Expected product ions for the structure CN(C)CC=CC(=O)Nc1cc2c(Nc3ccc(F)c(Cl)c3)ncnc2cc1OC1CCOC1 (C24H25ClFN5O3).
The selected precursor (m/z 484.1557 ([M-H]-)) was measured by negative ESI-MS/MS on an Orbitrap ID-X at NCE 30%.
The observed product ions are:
mz:303.044 int:999
mz:373.086 int:269 <C21H14ClN4O->
mz:396.102 int:265
mz:414.114 int:291 <C20H18ClFN5O2->
mz:484.155 int:300 <C24H24ClFN5O3->
